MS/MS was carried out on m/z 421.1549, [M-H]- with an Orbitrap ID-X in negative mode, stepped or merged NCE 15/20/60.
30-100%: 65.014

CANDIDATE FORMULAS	C20H32Cl2O5 (-1.2 ppm), C14H33Cl2N4O4P (+1.3 ppm), C27H22N2O3 (-2.1 ppm), C14H21F3N8O4 (-3.8 ppm), C17H33Cl2FO6 (-3.9 ppm); 92 CHNOPSFCl formulas within 5 ppm
FORMULA	C27H22N2O3
FRAGMENTS	65.014 C3HN2-
RDBE	18
SMILES	COc1ccc(C2C(C#N)=C(N)OC3=C2C(=O)CC(c2cccc4ccccc24)C3)cc1
